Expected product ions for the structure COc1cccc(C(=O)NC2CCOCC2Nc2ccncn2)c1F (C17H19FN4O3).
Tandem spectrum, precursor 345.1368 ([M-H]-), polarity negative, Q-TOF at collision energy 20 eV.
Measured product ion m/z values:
94.0414/2%
125.0405/6%
219.0889/100%
345.1365/91%
CCS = 185.8
